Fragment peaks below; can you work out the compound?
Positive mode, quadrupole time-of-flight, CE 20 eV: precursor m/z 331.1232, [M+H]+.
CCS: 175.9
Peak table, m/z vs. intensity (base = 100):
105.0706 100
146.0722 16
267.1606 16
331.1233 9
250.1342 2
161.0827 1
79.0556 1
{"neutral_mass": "330.1150", "precursor_ion": "C16H19N4O2S+", "formula": "C16H18N4O2S", "groups": "aniline nitrogen, nitrile, sulfonamide, benzene ring, pyridine", "smiles": "Cc1ccccc1CS(=O)(=O)NCCNc1ncccc1C#N"}
